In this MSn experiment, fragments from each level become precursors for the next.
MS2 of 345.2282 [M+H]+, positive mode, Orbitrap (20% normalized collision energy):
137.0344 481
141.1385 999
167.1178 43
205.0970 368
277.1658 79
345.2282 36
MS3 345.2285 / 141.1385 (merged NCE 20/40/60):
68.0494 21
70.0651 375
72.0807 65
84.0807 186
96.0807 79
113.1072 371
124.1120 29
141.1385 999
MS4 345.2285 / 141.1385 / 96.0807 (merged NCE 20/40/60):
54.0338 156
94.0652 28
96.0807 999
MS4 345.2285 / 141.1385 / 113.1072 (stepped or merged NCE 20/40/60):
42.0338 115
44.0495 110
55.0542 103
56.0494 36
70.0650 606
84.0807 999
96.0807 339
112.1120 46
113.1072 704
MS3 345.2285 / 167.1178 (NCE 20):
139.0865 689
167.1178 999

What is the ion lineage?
C19H29N4O2+, minus C11H12N2O2 gives C8H17N2+, minus C2H7N gives C6H10N+
C19H29N4O2+, minus C11H12N2O2 gives C8H17N2+, minus C2H4 gives C6H13N2+
C19H29N4O2+, minus C10H14N2O gives C9H15N2O+
formula	C19H28N4O2
smiles	O=C(Nc1ccc(OC2CCCC2)nc1)N1CCC(N2CCCC2)C1
